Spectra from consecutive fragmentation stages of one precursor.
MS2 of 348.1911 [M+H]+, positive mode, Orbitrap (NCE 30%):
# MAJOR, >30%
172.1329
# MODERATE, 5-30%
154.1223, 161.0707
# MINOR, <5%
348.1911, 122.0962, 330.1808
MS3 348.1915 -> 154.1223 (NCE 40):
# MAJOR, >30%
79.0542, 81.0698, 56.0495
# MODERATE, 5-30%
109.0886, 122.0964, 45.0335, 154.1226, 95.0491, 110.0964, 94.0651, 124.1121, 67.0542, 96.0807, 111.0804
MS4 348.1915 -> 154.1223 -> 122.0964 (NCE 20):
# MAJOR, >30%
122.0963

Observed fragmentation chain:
C18H26N3O4+ -(C9H10N2O3)-> C9H16NO+ -(CH4O)-> C8H12N+
- Molecular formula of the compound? C18H25N3O4
- In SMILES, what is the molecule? CC(C(=O)N1CC(=O)Nc2ccccc21)N1CCC(O)(COC)CC1
